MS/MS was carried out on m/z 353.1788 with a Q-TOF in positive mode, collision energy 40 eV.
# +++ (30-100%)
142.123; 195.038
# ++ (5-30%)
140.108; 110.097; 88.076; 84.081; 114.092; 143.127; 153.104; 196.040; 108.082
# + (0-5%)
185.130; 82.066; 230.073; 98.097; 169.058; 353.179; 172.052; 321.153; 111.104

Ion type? [M+H]+. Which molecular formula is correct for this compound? C17H22F2N4O2. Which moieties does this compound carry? amide; methoxy; tertiary amine; pyridine; piperidine; imidazole. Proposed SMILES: FC(F)c1nc2ccccn2c1C(=O)NC1CCN(CCOC)CC1.
